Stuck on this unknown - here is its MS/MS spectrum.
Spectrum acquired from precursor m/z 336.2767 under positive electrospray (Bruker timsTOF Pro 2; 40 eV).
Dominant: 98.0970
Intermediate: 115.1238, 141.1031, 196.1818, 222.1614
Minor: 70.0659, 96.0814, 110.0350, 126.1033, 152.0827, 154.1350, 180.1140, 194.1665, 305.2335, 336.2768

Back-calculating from [M+H]+, 336.2767 - 1.0073 yields a neutral mass of 335.2694 Da.
6 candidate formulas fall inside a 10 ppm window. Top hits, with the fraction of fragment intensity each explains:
C15H34FN5O2 -0.7 ppm, 63%
C16H38N3O2P -2.2 ppm, 63%
C18H33N5O +2.7 ppm, 98%
C15H37N5OS -7.3 ppm, 63%
Fragments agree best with C18H33N5O, which has 5 rings plus double bonds and a +2.7 ppm error.
Top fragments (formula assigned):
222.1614 C12H20N3O+, loss of C6H14N2
196.1818 C11H22N3+, loss of C7H12N2O
152.0827 C7H10N3O+, loss of C11H24N2
141.1031 C7H13N2O+, loss of C11H21N3
115.1238 C6H15N2+, loss of C12H19N3O
98.0970 C6H12N+, loss of C12H22N4O
70.0659 C4H8N+, loss of C14H26N4O
We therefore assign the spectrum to CC(C)CCn1ncc(NC(=O)NC2CCN(C)CC2)c1C(C)C, a compound of formula C18H33N5O.
